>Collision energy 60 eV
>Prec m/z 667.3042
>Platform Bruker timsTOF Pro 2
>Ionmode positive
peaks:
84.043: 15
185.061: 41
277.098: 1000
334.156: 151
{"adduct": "[2M+H]+", "formula": "C20H19N3O2", "fragments": "334.156 C20H20N3O2+, 277.098 C17H13N2O2+", "rdbe": "13", "smiles": "c1ccccc1-n1cc(C(=O)N2CCC2)c(-c2ccc(OC)cc2)n1"}
